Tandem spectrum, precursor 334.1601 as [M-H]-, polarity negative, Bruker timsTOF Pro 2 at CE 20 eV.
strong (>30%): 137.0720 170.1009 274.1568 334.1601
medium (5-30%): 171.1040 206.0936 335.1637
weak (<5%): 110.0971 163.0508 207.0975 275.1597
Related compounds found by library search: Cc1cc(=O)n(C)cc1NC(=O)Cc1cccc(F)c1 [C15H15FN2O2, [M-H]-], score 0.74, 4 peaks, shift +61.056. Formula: C17H25N3O2S. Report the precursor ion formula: C17H24N3O2S-. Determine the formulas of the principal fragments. 274.1568 C15H20N3O2-, 206.0936 C10H12N3O2-, 170.1009 C9H16NS-, 163.0508 C8H7N2O2-, 137.0720 C7H9N2O-. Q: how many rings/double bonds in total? 7. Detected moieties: urea; thioether; pyridine. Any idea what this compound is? N-(1-ethyl-6-oxo-1,6-dihydropyridin-3-yl)-1-thia-4-azaspiro[5.5]undecane-4-carboxamide. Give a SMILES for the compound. CCn1cc(NC(=O)N2CCSC3(CCCCC3)C2)ccc1=O.
